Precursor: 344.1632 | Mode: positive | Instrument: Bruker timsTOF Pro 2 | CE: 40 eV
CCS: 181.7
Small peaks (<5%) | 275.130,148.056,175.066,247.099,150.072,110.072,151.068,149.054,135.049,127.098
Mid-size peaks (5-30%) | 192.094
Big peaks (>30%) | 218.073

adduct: [M+H]+
formula: C16H18FN7O
groups: urea, benzene ring, pyrazole, aryl fluoride
smiles: Cc1cc(NC(=O)NCCCn2ccnn2)nn1-c1cccc(F)c1
